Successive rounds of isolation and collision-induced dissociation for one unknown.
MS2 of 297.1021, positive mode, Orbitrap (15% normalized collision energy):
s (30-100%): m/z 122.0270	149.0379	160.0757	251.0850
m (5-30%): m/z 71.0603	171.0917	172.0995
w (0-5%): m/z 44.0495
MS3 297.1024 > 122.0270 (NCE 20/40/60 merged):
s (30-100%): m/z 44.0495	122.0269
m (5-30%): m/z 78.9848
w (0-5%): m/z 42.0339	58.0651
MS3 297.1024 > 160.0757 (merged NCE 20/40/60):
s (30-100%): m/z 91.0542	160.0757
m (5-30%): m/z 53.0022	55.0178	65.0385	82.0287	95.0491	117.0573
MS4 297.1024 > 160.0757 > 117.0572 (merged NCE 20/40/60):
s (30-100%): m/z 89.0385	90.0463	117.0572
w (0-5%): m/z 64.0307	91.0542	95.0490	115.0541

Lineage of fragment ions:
C12H17N4O3S+ -(C9H9N3O)-> C3H8NO2S+
adduct: [M+H]+
formula: C12H16N4O3S
smiles: CS(=O)(=O)NCCn1cc(C(O)c2ccccc2)nn1
